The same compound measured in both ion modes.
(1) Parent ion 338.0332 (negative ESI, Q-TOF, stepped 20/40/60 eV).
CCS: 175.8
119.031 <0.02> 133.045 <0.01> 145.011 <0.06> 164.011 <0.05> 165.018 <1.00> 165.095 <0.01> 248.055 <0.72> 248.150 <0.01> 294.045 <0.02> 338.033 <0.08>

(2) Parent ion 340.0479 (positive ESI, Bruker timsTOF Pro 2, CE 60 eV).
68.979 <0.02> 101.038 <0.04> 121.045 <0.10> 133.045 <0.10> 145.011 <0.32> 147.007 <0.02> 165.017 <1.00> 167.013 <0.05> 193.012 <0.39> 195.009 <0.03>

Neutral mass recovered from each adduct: 339.0405 from 338.0332 as [M-H]-, 339.0406 from 340.0479 as [M+H]+.
Formula	C15H14FNO3S2
Fragments	from the [M+H]+ precursor, 193.012 C10H6FOS+, 165.017 C9H6FS+, 145.011 C9H5S+
Smiles	Cc1c(C(=O)NC2(C(=O)O)CCSC2)sc2cccc(F)c12
